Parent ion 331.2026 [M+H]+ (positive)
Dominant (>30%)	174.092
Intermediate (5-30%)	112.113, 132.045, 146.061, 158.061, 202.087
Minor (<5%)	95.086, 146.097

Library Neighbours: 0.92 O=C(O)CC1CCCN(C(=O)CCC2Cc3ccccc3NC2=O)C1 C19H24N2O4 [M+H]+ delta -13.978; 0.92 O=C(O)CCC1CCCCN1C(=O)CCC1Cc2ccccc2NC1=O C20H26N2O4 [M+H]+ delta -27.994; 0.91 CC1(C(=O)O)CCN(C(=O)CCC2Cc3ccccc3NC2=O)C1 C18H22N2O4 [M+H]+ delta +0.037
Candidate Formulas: C19H26N2O3 (+3.0 ppm), C9H24F2N8O3 (+4.2 ppm), C17H23FN6 (-4.5 ppm), C16H30N2O3S (-7.2 ppm), C19H29ClF2 (+8.3 ppm); 25 CHNOPSFCl formulas within 10 ppm
Formula: C19H26N2O3
Name: 3-{3-[2-(2-hydroxypropan-2-yl)pyrrolidin-1-yl]-3-oxopropyl}-1,2,3,4-tetrahydroquinolin-2-one
Smiles: CC(C)(O)C1CCCN1C(=O)CCC1Cc2ccccc2NC1=O
Instrument: Bruker timsTOF Pro 2
Collision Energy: 40 eV
Ccs: 180.5
